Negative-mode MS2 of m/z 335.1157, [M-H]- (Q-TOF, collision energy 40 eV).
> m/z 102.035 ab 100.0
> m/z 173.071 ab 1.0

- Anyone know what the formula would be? C18H16N4O3
- SMILES: CCn1nc(C(=O)Nc2ccc(C(N)=O)cc2)c2ccccc2c1=O
